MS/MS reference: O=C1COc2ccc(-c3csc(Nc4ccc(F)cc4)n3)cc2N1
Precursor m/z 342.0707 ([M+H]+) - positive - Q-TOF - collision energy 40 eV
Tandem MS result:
• 342.072  100 <C17H13FN3O2S+>
• 314.076  78 <C16H13FN3OS+>
• 286.059  31
• 285.050  59 <C15H10FN2OS+>
• 257.055  17 <C14H10FN2S+>
• 221.039  23
• 206.027  16
• 205.020  16
• 178.033  15
• 173.048  11
• 164.017  22
• 162.056  16
• 161.072  15
• 151.032  14
• 149.006  24
• 134.061  13
